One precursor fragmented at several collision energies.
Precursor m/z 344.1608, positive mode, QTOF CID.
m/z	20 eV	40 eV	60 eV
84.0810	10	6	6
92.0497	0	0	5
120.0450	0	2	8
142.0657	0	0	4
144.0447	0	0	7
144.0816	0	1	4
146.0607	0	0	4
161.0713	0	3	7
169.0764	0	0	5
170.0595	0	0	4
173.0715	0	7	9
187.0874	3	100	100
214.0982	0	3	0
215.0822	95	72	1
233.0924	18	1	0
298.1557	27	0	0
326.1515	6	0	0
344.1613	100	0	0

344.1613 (C18H22N3O4+) rules the low-energy spectrum, and 187.0874 (C11H11N2O+) rules the high-energy one.
How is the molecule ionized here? [M+H]+. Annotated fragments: 298.1557 C17H20N3O2+; 215.0822 C12H11N2O2+; 187.0874 C11H11N2O+; 84.0810 C5H10N+. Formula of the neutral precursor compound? C18H21N3O4. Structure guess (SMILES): C(CC(=O)NC1(C(=O)O)CCCC1)Cc1nc2ccccc2c(=O)[nH]1.
